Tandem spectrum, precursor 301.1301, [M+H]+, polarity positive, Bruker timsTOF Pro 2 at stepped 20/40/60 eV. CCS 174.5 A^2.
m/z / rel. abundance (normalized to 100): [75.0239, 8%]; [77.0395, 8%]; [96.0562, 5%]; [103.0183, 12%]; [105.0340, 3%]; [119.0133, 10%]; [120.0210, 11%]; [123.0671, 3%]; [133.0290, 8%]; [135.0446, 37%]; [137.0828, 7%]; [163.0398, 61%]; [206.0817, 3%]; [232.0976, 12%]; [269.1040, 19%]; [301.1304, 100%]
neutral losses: CH4O (methanol) to 269.1040
formula: C15H16N4O3
smiles: COC(=O)c1cccc(C(=O)N2CCn3cnnc3C2C)c1
name: methyl 3-{8-methyl-5H,6H,7H,8H-[1,2,4]triazolo[4,3-a]pyrazine-7-carbonyl}benzoate
